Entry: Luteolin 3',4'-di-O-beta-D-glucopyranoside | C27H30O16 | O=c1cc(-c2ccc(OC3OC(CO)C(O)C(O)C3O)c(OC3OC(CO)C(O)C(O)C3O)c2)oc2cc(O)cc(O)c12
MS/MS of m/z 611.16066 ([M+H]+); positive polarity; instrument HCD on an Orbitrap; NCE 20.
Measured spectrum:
287.05570   20 "C15H11O6+",
303.05026   4,
449.10840   100 "C21H21O11+",
611.16144   4 "C27H31O16+"
